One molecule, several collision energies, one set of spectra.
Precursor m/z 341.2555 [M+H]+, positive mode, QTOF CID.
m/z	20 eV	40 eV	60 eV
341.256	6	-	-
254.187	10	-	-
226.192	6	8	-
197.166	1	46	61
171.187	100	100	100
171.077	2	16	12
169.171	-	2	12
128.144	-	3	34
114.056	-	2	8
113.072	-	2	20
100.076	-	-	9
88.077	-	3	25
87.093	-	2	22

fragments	197.166 C11H21N2O+, 171.187 C10H23N2+, 171.077 C7H11N2O3+, 169.171 C10H21N2+, 128.144 C8H18N+, 113.072 C5H9N2O+, 88.077 C4H10NO+, 87.093 C4H11N2+
formula	C17H32N4O3
name	4-(3,3-dimethylbutyl)-N-[2-(morpholin-4-yl)-2-oxoethyl]piperazine-1-carboxamide
smiles	C1CN(C(=O)CNC(=O)N2CCN(CCC(C)(C)C)CC2)CCO1
